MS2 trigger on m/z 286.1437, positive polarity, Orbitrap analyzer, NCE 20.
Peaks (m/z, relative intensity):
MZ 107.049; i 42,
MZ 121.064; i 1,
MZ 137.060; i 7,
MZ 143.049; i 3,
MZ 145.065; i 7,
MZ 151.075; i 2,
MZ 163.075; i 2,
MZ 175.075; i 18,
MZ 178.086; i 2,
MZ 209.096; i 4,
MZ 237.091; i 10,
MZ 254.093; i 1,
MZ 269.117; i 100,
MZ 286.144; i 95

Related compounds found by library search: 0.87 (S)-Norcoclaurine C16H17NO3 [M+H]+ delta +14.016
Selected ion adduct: [M+H]+
Neutral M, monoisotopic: 285.1365
MolecularFormula: C17H19NO3
Degrees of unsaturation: 9
Which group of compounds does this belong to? Isoquinolines and derivatives
Structural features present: phenol, methoxy, secondary amine, benzene ring
Resolved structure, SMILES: COc1cc2c(cc1O)C(Cc1ccc(O)cc1)NCC2
So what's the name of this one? Coclaurine
Known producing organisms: Annona muricata, Stephania excentrica, among others
